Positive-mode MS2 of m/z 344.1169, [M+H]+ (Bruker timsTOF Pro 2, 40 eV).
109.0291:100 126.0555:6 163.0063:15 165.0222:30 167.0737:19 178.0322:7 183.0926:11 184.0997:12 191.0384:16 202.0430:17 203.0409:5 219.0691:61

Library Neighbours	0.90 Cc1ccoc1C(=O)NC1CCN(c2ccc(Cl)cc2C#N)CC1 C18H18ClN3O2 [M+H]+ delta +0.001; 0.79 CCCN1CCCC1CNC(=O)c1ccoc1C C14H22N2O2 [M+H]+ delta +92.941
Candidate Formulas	C18H18ClN3O2 (+2.5 ppm), C14H22N3O3PS (-6.8 ppm), C12H23Cl2N3O4 (+8.9 ppm), C11H17N7O4S (+9.8 ppm); 68 CHNOPSFCl formulas within 10 ppm
Formula	C18H18ClN3O2
Precursor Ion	C18H19ClN3O2+
Name	N-[1-(4-chloro-2-cyanophenyl)piperidin-4-yl]-5-methylfuran-2-carboxamide
Smiles	Cc1ccc(C(=O)NC2CCN(c3ccc(Cl)cc3C#N)CC2)o1
